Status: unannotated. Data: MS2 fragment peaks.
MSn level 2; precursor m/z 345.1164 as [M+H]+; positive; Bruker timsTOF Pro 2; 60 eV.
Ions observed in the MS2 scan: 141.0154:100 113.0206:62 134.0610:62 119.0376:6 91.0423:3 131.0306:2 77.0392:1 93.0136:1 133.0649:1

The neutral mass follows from [M+H]+ as 345.1164 - 1.0073 = 344.1091 Da.
Neutral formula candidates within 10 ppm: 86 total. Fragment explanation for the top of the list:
C10H14F2N10S -0.1 ppm, 100%
C12H20N6O2S2 +0.6 ppm, 100%
C12H12N10O3 -0.8 ppm, 100%
C17H14F2N4O2 +1.9 ppm, 100%
C11H16N6O7 +3.1 ppm, 100%
Equal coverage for C17H14F2N4O2 and C12H12N10O3 in the MS/MS; the formula we report is C17H14F2N4O2 (+1.9 ppm, RDBE 12).
Interpreting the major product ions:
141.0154 C7H3F2O+, loss of C10H12N4O
113.0206 C6H3F2+, loss of C11H12N4O2
Substructures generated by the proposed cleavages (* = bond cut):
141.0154 *C(=O)c1ccc(F)cc1F
113.0206 *c1ccc(F)cc1F
Identified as 2,4-difluoro-N-{[5-(4-methoxyphenyl)-1H-1,2,4-triazol-3-yl]methyl}benzamide (C17H14F2N4O2); SMILES: Fc1cc(F)ccc1C(=O)NCc1n[nH]c(-c2ccc(OC)cc2)n1
